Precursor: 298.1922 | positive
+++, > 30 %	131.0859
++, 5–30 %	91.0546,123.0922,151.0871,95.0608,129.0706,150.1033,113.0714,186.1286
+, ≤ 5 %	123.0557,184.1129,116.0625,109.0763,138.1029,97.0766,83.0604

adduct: [M+H]+
formula: C18H23N3O
fragments: 131.0859 C10H11+; 123.0922 C7H11N2+; 91.0546 C7H7+
diagnostic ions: 91.0546 = benzyl/tropylium
smiles: Cn1ccnc1C1OCCC1NC1CCc2ccccc2C1
instrument: Bruker timsTOF Pro 2
collision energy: 40 eV
ccs: 166.5
